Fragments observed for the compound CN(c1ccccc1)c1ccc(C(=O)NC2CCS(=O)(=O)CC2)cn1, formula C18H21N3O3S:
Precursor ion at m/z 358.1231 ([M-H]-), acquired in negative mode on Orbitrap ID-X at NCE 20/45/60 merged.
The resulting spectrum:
│ Ion m/z │ height │ Ion │
│ 358.1236 │ 1.00 │  │
│ 214.0980 │ 0.09 │ C12H12N3O- │
│ 183.0919 │ 0.11 │ C12H11N2- │
│ 158.0353 │ 0.08 │  │
│ 117.9963 │ 0.07 │ C3H4NO2S- │
│ 106.0657 │ 0.27 │ C7H8N- │
│ 94.0293 │ 0.07 │  │
│ 64.9697 │ 0.05 │ HO2S- │
│ 63.9619 │ 0.34 │ O2S- │
│ 46.9956 │ 0.06 │ CH3S- │
│ 41.9980 │ 0.15 │ CNO- │
